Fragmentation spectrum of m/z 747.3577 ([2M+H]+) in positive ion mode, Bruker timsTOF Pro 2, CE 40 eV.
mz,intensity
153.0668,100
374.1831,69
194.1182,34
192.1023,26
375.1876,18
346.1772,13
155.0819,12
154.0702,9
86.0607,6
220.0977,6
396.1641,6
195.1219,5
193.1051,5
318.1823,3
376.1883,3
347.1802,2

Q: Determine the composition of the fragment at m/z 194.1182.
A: C11H16NO2+
Q: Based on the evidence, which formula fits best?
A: C18H23N5O4
Q: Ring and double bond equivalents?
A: 10
Q: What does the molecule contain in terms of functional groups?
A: amide, methoxy, benzene ring
Q: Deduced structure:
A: COc1cc2c(cc1OC)CN(C(=O)c1cn(CC(=O)N(C)C)nn1)CC2
